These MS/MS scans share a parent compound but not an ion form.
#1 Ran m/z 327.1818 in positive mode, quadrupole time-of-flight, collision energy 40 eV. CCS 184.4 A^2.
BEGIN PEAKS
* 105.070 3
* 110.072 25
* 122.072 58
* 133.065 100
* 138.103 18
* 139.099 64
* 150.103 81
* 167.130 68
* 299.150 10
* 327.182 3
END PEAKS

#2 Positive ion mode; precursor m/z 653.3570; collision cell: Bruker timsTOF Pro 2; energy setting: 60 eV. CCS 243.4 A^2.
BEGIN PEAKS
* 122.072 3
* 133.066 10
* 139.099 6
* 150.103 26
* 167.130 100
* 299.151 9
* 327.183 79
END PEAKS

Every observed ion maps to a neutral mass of 326.1745 from 327.1818 as [M+H]+, 326.1749 from 653.3570 as [2M+H]+.
FORMULA	C18H22N4O2
FRAGMENTS	from the [M+H]+ precursor, 167.130 C8H15N4+, 150.103 C8H12N3+, 139.099 C6H11N4+, 133.065 C9H9O+, 122.072 C6H8N3+
SMILES	Cn1c(CNC(=O)Cc2ccc3c(c2)CCO3)nnc1C1CCC1
NAME	N-[(5-cyclobutyl-4-methyl-4H-1,2,4-triazol-3-yl)methyl]-2-(2,3-dihydro-1-benzofuran-5-yl)acetamide
